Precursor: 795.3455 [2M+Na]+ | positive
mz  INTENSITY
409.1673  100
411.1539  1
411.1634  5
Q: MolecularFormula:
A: C20H26N4O2S
Q: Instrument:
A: Bruker timsTOF Pro 2
Q: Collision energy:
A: 60 eV
Q: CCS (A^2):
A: 282.2
